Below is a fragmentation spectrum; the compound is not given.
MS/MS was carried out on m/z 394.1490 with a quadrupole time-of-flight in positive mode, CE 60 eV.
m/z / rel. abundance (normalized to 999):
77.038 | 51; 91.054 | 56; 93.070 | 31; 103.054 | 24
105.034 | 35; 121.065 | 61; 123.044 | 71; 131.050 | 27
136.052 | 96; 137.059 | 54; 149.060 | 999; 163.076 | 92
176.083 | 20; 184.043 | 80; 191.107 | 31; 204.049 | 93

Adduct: [M+H]+
Precursor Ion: C18H19F3N5O2+
Formula: C18H18F3N5O2
Smiles: CC(C)C(Nc1ccc2nnc(C(F)(F)F)n2n1)c1ccc2c(c1)OCCO2
